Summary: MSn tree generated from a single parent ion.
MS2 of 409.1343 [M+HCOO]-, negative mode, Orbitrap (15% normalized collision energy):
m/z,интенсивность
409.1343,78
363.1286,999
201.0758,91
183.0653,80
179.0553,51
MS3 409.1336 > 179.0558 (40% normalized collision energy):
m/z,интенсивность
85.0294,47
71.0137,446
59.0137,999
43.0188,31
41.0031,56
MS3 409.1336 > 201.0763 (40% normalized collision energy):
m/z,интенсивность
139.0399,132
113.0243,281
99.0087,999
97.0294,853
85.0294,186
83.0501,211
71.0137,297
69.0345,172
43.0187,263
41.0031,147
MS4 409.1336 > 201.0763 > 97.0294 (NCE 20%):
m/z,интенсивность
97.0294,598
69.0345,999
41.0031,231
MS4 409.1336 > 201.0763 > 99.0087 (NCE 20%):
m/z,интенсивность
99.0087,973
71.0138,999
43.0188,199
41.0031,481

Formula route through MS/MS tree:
C16H25O12- -(C10H14O6)-> C6H11O6-
C16H25O12- -(C7H12O7)-> C9H13O5- -(C4H8O3)-> C5H5O2-
C16H25O12- -(C7H12O7)-> C9H13O5- -(C5H10O2)-> C4H3O3-
formula	C15H24O10
class	Lipids and lipid-like molecules > Prenol lipids > Terpene glycosides
np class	Terpenoids > Monoterpenoids > Iridoids monoterpenoids
smiles	CC1(O)CC(O)C2(O)C=COC(OC3OC(CO)C(O)C(O)C3O)C12
name	Harpagide
reported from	Scrophularia ningpoensis, Harpagophytum procumbens, Ajuga reptans, Ajuga decumbens, among others
